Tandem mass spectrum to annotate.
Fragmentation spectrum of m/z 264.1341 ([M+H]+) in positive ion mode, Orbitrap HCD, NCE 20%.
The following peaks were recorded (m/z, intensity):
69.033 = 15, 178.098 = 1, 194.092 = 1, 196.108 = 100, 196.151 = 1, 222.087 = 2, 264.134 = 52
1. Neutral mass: 263.1270
2. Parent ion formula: C13H18N3O3+
3. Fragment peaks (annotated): 196.108 C9H14N3O2+; 69.033 C4H5O+
4. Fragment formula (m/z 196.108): C9H14N3O2+
5. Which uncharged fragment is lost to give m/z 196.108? C4H4O
6. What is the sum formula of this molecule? C13H17N3O3
7. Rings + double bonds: 7
8. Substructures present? carboxylic acid, amide, piperidine, pyrazole
9. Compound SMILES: O=C(O)c1cc(C2CCN(C(=O)C3CC3)CC2)[nH]n1
